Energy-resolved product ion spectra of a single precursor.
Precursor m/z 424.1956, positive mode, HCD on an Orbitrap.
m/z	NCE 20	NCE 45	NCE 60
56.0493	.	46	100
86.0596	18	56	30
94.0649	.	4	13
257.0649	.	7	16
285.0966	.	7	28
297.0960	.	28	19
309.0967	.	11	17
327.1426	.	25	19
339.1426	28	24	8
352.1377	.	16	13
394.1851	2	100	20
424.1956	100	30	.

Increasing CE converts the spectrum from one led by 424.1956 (C20H25F3N5O2+) to one led by 56.0493 (C3H6N+).
Question: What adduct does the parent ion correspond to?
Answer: [M+H]+
Question: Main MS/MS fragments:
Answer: 394.1851 C19H23F3N5O+; 352.1377 C16H17F3N5O+; 339.1426 C16H18F3N4O+; 327.1426 C15H18F3N4O+; 309.0967 C14H12F3N4O+; 297.0960 C13H12F3N4O+; 285.0966 C12H12F3N4O+; 257.0649 C10H8F3N4O+
Question: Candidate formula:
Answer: C20H24F3N5O2
Question: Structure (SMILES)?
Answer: CC(C)n1nc(-c2cnc(N)c(OC(F)(F)F)c2)cc1C1C2CN(C3COC3)CC21
Question: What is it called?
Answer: DLK-IN-1
